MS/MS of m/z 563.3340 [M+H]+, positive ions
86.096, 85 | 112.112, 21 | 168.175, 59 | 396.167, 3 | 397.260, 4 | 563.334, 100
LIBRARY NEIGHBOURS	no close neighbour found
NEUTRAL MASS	562.3268
CANDIDATE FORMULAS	C31H42N6O4 (-0.1 ppm), C29H44F2N6OS (+0.3 ppm), C28H46ClF3N4O2 (+1.0 ppm), C27H50ClF3O6 (+3.4 ppm); 122 CHNOPSFCl formulas within 5 ppm
FORMULA	C31H42N6O4
PRECURSOR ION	C31H43N6O4+
SMILES	CCN1C(C)(C)CC(Oc2ccc(C(=O)Nc3ccc(NC(=O)Nc4cc(C(C)(C)C)on4)cc3)nc2)CC1(C)C
INSTRUMENT	Orbitrap ID-X
COLLISION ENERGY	NCE 20%
